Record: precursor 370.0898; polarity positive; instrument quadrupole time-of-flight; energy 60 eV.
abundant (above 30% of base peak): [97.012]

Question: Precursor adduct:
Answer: [M+H]+
Question: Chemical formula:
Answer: C15H19N3O4S2
Question: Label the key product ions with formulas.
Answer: 97.012 C5H5S+
Question: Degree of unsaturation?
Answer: 8
Question: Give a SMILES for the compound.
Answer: Cn1cc(S(=O)(=O)N2CCN(Cc3cccs3)CC2)cc1C(=O)O
